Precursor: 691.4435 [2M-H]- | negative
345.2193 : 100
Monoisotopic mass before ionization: 346.2256. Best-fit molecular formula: C20H30N2O3. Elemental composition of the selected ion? C40H59N4O6-. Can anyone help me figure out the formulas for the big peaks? 345.2193 C20H29N2O3-. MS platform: Bruker timsTOF Pro 2. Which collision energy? 60 eV. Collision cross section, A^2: 264.3.
